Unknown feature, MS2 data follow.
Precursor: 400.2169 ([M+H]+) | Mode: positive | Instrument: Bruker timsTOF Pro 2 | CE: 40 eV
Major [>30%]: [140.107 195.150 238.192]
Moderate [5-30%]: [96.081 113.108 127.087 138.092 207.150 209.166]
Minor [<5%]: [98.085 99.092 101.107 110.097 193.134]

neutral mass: 399.2093
precursor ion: C21H30N5OS+
fragments: 238.192 C13H24N3O+, 209.166 C12H21N2O+, 195.150 C11H19N2O+, 140.107 C8H14NO+, 138.092 C8H12NO+, 127.087 C6H11N2O+, 113.108 C6H13N2+, 96.081 C6H10N+
formula: C21H29N5OS
rdbe: 10
groups: amide, tertiary amine, benzene ring, piperidine, piperazine
smiles: CN1CCN(C(=O)CC2CCN(Cc3nnc(-c4ccccc4)s3)CC2)CC1
